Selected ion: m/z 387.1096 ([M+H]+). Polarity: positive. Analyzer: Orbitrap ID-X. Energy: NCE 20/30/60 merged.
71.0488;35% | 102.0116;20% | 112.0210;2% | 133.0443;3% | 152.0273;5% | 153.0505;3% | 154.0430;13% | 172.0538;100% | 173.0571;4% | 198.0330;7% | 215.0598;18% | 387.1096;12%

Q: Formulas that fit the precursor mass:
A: C16H17F3N4O2S (-0.3 ppm), C9H17F3N10S2 (-2.1 ppm), C21H14N4O4 (+2.1 ppm), C11H20F6N4S2 (-2.7 ppm), C12H24FN4O3PS2 (+3.0 ppm); 83 CHNOPSFCl formulas within 5 ppm
Q: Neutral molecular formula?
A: C16H17F3N4O2S
Q: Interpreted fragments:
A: 215.0598 C7H11N4O2S+, 198.0330 C7H8N3O2S+, 173.0571 C9H8F3+, 172.0538 C6H10N3OS+, 154.0430 C6H8N3S+, 152.0273 C6H6N3S+, 102.0116 C2H4N3S+, 71.0488 C4H7O+
Q: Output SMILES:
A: C(F)(F)(F)c1cccc(C(C)NC(=O)Nc2nnc(C3CCCO3)s2)c1
